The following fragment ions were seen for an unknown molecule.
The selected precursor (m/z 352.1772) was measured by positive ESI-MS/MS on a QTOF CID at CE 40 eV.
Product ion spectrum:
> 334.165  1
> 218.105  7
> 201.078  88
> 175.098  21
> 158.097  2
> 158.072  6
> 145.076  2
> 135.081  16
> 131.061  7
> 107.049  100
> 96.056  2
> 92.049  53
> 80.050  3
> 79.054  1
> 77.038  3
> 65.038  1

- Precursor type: [M+H]+
- Candidate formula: C19H21N5O2
- Record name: 1-[1-(3-hydroxyphenyl)propan-2-yl]-3-{1-[(pyridin-2-yl)methyl]-1H-pyrazol-3-yl}urea
- Structure, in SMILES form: CC(Cc1cccc(O)c1)NC(=O)Nc1ccn(Cc2ccccn2)n1
